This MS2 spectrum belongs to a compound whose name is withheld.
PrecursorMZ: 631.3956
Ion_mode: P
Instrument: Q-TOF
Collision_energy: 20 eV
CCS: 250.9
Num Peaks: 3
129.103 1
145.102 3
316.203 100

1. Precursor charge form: [2M+H]+
2. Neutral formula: C18H25N3O2
3. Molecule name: 1-[(4-cyclobutylphenyl)methyl]-3-(1-methyl-6-oxopiperidin-3-yl)urea
4. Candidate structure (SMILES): CN1CC(NC(=O)NCc2ccc(C3CCC3)cc2)CCC1=O
